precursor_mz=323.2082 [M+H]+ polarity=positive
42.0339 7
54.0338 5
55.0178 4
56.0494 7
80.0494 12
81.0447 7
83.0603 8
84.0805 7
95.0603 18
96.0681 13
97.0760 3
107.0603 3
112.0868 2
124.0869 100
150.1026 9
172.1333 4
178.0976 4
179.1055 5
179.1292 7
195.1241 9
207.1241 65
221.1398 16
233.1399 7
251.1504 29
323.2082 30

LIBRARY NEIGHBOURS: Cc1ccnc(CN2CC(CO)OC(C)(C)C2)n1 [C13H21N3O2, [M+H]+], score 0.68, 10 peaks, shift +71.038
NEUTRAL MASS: 322.2005
FORMULA: C16H26N4O3
FRAGMENTS: 251.1504 C12H19N4O2+, 221.1398 C11H17N4O+, 207.1241 C10H15N4O+, 124.0869 C6H10N3+, 95.0603 C5H7N2+
SMILES: Cc1cc(N2CCC(N3CC(CO)OC(C)(C)C3)C2=O)n(C)n1
INSTRUMENT: Orbitrap ID-X, MSn scans merged into one pseudo-MS2
COLLISION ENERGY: merged NCE 20/30/40/60
